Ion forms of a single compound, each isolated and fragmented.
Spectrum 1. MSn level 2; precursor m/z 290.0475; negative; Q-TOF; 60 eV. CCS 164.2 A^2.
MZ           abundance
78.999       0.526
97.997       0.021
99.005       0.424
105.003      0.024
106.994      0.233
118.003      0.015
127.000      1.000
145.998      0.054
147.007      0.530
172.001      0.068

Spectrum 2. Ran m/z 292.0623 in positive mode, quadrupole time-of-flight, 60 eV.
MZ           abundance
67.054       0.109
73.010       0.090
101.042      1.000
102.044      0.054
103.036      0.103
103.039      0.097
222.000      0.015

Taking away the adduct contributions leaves 291.0548 from 290.0475 as [M-H]-; 291.0550 from 292.0623 as [M+H]+.
Question: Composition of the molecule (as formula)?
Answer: C12H12F3NO2S
Question: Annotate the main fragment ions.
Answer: from the [M-H]- precursor, 172.001 C7HF3NO-; 147.007 C6H2F3O-; 145.998 C6HF3O-; 127.000 C6HF2O-; 99.005 C5HF2-
Question: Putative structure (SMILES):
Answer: O=C(NC1CCCSC1)c1cc(F)c(F)c(O)c1F
